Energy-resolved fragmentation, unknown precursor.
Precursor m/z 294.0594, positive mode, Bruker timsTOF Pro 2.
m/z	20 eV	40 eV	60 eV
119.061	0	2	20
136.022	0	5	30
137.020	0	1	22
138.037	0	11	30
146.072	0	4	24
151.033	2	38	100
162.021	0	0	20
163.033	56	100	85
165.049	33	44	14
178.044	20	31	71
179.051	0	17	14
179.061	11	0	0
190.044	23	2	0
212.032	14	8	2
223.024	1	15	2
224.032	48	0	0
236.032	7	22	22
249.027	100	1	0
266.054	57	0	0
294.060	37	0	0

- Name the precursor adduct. [M+H]+
- Assign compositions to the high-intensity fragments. 224.032 C9H10N3S2+, 223.024 C9H9N3S2+, 212.032 C8H10N3S2+, 179.051 C8H9N3S+, 178.044 C8H8N3S+, 165.049 C8H9N2S+, 163.033 C8H7N2S+
- Neutral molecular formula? C10H11N7S2
- Any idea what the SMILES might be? Cc1sc2nc(SCc3nnn[nH]3)nc(N)c2c1C
